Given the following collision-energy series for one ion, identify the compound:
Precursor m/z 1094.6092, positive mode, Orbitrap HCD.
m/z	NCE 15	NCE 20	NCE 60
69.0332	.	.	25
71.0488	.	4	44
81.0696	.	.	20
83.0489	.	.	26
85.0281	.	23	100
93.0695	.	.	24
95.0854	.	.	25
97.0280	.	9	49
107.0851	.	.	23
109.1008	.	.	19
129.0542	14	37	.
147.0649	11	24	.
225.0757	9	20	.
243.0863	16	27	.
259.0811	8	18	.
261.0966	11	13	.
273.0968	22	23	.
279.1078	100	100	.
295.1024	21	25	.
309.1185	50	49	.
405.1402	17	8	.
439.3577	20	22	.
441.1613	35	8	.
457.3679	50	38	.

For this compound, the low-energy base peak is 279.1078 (C11H19O8+) and the high-energy base peak is 85.0281 (C4H5O2+).
1. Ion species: [M+NH4]+
2. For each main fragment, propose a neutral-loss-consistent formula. 457.3679 C30H49O3+; 439.3577 C30H47O2+; 309.1185 C12H21O9+; 295.1024 C11H19O9+; 279.1078 C11H19O8+; 273.0968 C12H17O7+; 261.0966 C11H17O7+; 259.0811 C11H15O7+
3. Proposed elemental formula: C53H88O22
4. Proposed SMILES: CC1OC(OC2C(OC3COC(OC4CCC5(C)C(CCC6(C)C5CCC57OCC8(CCC(C)(CO)CC85)C(O)CC67C)C4(C)C)C(OC4OC(CO)C(O)C(O)C4O)C3O)OC(CO)C(O)C2O)C(O)C(O)C1O
5. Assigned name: ardisicrenoside A
